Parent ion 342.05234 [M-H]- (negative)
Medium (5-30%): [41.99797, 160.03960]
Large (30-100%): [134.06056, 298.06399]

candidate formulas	C16H16ClF2NOS (-3.8 ppm), C10H15ClF5NO4 (-4.0 ppm), C18H14ClNO4 (-4.4 ppm), C9H15FN3O8P (+4.5 ppm); 49 CHNOPSFCl formulas within 5 ppm
formula	C18H14ClNO4
smiles	c1cc(NC(=O)C2Cc3ccc(Cl)cc3C(=O)O2)ccc1C(C)=O
instrument	Orbitrap ID-X
collision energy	NCE 30%
